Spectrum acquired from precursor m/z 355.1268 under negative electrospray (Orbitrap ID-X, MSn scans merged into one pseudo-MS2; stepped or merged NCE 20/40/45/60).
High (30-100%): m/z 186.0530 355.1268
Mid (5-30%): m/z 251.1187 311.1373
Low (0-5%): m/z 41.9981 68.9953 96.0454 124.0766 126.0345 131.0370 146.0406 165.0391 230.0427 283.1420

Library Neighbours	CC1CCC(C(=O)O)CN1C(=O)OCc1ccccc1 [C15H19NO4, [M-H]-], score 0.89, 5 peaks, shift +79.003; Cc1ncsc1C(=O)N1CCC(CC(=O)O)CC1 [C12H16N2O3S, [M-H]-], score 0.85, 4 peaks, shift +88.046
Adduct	[M-H]-
Candidate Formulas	C15H24N4O2S2 (0.0 ppm), C17H19F3N2O3 (-2.0 ppm), C12H17FN8O4 (-4.5 ppm); 43 CHNOPSFCl formulas within 5 ppm
Formula	C17H19F3N2O3
Precursor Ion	C17H18F3N2O3-
Smiles	O=C(O)CC1CCCN(C(=O)c2cc(C3CC3)nc(C(F)(F)F)c2)C1
